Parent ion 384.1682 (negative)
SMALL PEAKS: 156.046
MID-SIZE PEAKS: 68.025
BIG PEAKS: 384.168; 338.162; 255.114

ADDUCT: [M+HCOO]-
CANDIDATE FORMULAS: C18H21N5O2 (+1.4 ppm), C18H29NOS2 (+2.8 ppm), C17H25NO6 (+5.3 ppm); 34 CHNOPSFCl formulas within 10 ppm
FORMULA: C18H21N5O2
FRAGMENTS: 338.162 C18H20N5O2-, 255.114 C15H15N2O2-, 68.025 C2H2N3-
SMILES: N#Cc1ccc(CCC(=O)N2CCCC(O)(Cn3ccnn3)C2)cc1
INSTRUMENT: Bruker timsTOF Pro 2
COLLISION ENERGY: 20 eV
CCS: 189.4
